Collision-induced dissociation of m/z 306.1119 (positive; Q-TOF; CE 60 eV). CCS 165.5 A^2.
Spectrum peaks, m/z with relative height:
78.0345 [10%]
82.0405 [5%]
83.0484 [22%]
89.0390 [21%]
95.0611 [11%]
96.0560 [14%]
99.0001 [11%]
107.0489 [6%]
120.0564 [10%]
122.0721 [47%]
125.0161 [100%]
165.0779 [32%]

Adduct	[M+H]+
Formula	C14H16ClN5O
Smiles	O=C(NCc1cccc(Cl)c1)NC1CCc2ncnn2C1
